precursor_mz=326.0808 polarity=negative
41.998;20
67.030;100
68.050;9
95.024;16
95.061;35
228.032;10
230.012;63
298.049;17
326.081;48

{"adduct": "[M-H]-", "formula": "C16H14ClN5O", "fragments": "298.049 C14H9ClN5O-, 230.012 C11H5ClN3O-, 95.061 C5H7N2-, 95.024 C4H3N2O-, 67.030 C3H3N2-, 41.998 CNO-", "diagnostic_ions": "41.998 = cyanate", "smiles": "CCn1ccc(C(=O)Nc2cnc(-c3cccc(Cl)c3)nc2)n1", "instrument": "Orbitrap ID-X", "collision_energy": "NCE 45%"}
